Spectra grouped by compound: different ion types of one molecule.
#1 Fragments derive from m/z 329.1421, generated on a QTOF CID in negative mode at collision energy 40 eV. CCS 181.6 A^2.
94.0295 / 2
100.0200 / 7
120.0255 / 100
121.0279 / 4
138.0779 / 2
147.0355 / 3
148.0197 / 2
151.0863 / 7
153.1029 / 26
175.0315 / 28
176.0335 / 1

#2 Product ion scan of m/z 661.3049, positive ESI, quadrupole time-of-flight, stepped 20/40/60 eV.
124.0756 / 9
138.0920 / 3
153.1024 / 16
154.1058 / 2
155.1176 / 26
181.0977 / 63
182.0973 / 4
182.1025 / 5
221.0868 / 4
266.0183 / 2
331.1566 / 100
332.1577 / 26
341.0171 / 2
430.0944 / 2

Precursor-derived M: 330.1494 from 329.1421 as [M-H]-, 330.1488 from 661.3049 as [2M+H]+.
formula: C17H19FN4O2
fragments: from the [2M+H]+ precursor, 331.1566 C17H20FN4O2+, 181.0977 C9H13N2O2+, 155.1176 C8H15N2O+, 153.1024 C8H13N2O+, 124.0756 C7H10NO+
smiles: CN1CC2C(CCCN2C(=O)NCc2ccc(C#N)c(F)c2)C1=O
